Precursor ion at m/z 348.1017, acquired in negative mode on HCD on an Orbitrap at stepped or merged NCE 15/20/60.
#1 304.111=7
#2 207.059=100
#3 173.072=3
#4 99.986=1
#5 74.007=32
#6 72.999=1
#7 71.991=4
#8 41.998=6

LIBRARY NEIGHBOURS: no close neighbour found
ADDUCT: [M-H]-
FORMULA: C16H19N3O4S
FRAGMENTS: 304.111 C15H18N3O2S-, 207.059 C10H11N2OS-, 74.007 C2H4NS-, 71.991 C2H2NS-, 41.998 CNO-
NEUTRAL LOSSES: CO2 (carbon dioxide) to 304.111
DIAGNOSTIC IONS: 41.998 = cyanate
CLASS: Lactams / Beta lactams
NAME: Ampicillin
SMILES: CC1(C)SC2C(NC(=O)C(N)c3ccccc3)C(=O)N2C1C(=O)O
